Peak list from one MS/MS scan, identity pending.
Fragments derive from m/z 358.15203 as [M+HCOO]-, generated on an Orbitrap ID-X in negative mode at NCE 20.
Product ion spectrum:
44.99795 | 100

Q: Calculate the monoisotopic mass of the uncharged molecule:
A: 313.1539
Q: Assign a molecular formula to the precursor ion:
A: C17H20N5O4-
Q: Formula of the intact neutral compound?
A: C16H19N5O2
Q: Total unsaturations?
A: 10
Q: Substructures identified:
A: amide, lactam, benzene ring
Q: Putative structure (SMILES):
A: Cn1cc(C(=O)NCC2CC(=O)N(Cc3ccccc3)C2)nn1
